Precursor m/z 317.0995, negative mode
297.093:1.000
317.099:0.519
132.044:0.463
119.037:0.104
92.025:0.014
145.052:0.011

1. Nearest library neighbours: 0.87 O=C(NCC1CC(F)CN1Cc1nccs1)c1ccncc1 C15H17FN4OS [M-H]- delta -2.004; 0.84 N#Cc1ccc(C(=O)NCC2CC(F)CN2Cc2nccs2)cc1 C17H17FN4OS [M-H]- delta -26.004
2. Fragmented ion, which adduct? [M-H]-
3. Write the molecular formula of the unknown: C14H15FN6S
4. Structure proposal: N#Cc1cnc(NCC2CC(F)CN2Cc2nccs2)cn1
5. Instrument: Bruker timsTOF Pro 2
6. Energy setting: stepped 20/40/60 eV
7. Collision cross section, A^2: 174.5
